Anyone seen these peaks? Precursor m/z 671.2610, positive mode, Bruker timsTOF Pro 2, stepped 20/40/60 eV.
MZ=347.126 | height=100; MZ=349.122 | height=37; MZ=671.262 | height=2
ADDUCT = [2M+Na]+
NEUTRAL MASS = 324.1353
FORMULA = C15H21ClN4O2
